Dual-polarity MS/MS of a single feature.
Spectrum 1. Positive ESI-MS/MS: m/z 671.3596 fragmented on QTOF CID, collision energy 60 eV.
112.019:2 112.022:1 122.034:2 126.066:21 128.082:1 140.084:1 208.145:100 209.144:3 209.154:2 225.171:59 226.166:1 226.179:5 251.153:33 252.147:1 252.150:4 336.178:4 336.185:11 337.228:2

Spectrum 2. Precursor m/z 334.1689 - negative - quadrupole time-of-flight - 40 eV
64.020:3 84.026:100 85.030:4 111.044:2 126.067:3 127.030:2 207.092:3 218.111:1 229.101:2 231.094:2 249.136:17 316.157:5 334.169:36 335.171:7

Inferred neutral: 335.1762 from 671.3596 as [2M+H]+, 335.1762 from 334.1689 as [M-H]-
Formula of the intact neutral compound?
C16H22FN5O2
Main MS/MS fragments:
from the [M-H]- precursor, 316.157 C16H19FN5O-, 249.136 C12H17N4O2-, 126.067 C5H8N3O-, 84.026 C4H3FN-
Output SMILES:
Cn1nc(CC2CCCCC2NC(=O)c2cc(F)c[nH]2)n(C)c1=O
